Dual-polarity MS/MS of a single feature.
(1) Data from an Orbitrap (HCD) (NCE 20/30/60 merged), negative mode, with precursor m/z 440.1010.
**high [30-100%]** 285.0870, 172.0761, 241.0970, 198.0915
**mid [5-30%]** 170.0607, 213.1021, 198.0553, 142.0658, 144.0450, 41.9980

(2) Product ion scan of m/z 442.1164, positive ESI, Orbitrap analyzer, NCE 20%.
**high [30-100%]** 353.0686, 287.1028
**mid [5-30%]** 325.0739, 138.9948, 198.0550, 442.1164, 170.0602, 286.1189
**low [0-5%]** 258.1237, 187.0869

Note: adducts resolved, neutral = 441.1083 from 440.1010 as [M-H]-, 441.1091 from 442.1164 as [M+H]+.
Formula	C22H20ClN3O5
Fragments	from the [M-H]- precursor, 285.0870 C15H13N2O4-, 198.0553 C12H8NO2-, 172.0761 C11H10NO-, 170.0607 C11H8NO-, 142.0658 C10H8N-
Smiles	O=C(O)C(C)NC(=O)C(Cc1cc(=O)[nH]c2ccccc12)NC(=O)c1ccc(Cl)cc1
